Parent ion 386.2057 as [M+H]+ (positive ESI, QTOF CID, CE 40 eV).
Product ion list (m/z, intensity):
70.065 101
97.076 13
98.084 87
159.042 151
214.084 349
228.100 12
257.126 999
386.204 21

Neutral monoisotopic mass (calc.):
385.1977
Best-matching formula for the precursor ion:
C19H27F3N3O2+
Give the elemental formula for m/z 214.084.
C11H11F3N+
Elemental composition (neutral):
C19H26F3N3O2
Calc. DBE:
7
SMILES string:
CC1CN(C(=O)CN2CCN(Cc3cccc(C(F)(F)F)c3)CC2)CCO1
